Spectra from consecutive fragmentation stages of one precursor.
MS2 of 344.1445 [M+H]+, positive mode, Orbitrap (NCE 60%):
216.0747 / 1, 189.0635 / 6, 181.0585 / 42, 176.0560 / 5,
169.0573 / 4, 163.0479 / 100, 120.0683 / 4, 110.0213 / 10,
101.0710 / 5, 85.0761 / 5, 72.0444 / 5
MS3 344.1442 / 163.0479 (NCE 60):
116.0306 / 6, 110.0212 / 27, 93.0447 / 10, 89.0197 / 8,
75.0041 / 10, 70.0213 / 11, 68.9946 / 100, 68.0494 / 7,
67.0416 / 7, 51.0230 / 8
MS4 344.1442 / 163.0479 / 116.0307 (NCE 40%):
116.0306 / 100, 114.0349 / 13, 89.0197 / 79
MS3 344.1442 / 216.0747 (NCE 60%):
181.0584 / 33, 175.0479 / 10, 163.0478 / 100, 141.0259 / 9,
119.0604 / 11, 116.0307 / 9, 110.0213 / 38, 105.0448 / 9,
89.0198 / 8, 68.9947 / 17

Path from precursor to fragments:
C13H17F3N7O+, minus C7H11N5O gives C6H6F3N2+, minus CH2FN gives C5H4F2N+
{"formula": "C13H16F3N7O", "smiles": "Cn1nc(Cn2cc(CN3CCNC(=O)C3)nn2)cc1C(F)(F)F"}
